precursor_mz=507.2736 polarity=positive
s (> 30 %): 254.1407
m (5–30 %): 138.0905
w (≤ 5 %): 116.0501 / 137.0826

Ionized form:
[2M+H]+
Provide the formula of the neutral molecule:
C14H15N5
What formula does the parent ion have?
C28H31N10+
Determine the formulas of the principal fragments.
254.1407 C14H16N5+; 138.0905 C6H10N4+
What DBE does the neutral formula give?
10
Output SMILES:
C1CCCn2c1nnc2NCc1cccc(C#N)c1
Instrument:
Bruker timsTOF Pro 2
CE:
stepped 20/40/60 eV
CCS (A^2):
207.8
